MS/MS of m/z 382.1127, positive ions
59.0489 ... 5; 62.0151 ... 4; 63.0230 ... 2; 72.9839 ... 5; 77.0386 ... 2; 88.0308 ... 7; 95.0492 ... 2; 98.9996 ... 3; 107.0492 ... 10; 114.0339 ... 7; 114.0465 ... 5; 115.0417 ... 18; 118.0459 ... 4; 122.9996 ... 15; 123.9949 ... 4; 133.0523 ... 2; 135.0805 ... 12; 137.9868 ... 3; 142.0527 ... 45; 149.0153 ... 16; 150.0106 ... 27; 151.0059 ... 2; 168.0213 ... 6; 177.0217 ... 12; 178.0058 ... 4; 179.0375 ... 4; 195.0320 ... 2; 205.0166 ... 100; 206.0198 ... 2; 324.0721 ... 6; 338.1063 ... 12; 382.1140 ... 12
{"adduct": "[M+H]+", "neutral_mass": "381.1051", "formula": "C19H17BClN3O3", "fragments": "338.1063 C19H17ClN3O+, 324.0721 C16H12BClN3O2+, 205.0166 C10H6ClN2O+, 177.0217 C9H6ClN2+, 142.0527 C9H6N2+, 135.0805 C9H11O+, 122.9996 C7H4Cl+, 59.0489 C3H7O+", "diagnostic_ions": "77.0386 = phenyl", "smiles": "CC1(C)OB(O)c2cc(NC(=O)c3ccc(-n4cccn4)cc3Cl)ccc21", "instrument": "Orbitrap ID-X, MSn scans merged into one pseudo-MS2", "collision_energy": "NCE 20/30/40/60 merged"}
